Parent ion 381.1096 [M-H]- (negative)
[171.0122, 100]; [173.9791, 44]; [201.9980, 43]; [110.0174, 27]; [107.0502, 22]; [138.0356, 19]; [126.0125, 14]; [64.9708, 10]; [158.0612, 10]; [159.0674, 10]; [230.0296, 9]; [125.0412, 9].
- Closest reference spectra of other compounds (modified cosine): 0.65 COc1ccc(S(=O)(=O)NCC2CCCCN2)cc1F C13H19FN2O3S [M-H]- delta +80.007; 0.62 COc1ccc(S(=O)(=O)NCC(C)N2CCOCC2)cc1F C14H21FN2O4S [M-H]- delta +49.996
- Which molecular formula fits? C18H20F2N2O3S
- Formula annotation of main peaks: 230.0296 C9H9FNO3S-; 201.9980 C7H5FNO3S-; 173.9791 C6H3FO3S-; 171.0122 C7H7O3S-; 125.0412 C7H6FO-; 110.0174 C6H3FO-; 107.0502 C7H7O-; 64.9708 HO2S-
- Rings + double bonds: 9
- Elucidated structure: COc1ccc(S(=O)(=O)NCC2CCN(c3ccc(F)cc3)C2)c(F)c1
- Which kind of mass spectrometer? Bruker timsTOF Pro 2
- Energy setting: 40 eV
- CCS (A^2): 190.9
